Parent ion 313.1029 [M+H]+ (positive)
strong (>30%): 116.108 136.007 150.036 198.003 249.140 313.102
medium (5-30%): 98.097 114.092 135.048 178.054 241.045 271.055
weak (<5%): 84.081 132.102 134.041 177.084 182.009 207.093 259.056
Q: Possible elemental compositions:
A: C13H22ClFO3S (-1.9 ppm), C14H17FN2O3S (+3.9 ppm), C10H17FN2O8 (-4.1 ppm), C11H18F6OS (-8.4 ppm), C12H25O3PS2 (-8.5 ppm); 59 CHNOPSFCl formulas within 10 ppm
Q: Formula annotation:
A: C14H17FN2O3S
Q: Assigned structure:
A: O=S(=O)(c1c[nH]c2cccc(F)c12)N1CCOCC(C)C1
Q: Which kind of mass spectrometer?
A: Bruker timsTOF Pro 2
Q: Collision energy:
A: 20 eV
